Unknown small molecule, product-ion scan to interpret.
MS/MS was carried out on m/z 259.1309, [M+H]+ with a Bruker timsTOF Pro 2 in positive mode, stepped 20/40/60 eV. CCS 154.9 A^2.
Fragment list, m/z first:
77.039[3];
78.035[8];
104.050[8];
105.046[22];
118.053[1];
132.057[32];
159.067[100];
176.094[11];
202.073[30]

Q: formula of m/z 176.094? C8H10N5+
The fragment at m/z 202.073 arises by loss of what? C3H7N
What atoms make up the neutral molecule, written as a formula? C12H14N6O
Which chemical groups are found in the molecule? urea, pyridine
Suggested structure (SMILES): O=C(NCc1cccnc1-n1cncn1)NC1CC1
